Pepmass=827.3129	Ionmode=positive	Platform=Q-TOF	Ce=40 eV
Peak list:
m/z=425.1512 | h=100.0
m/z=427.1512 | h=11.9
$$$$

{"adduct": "[2M+Na]+", "formula": "C21H26N2O4S", "rdbe": "10"}
